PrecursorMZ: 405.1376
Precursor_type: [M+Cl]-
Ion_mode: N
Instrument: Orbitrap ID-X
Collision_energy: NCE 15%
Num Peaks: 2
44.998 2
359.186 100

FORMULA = C24H22N2O2
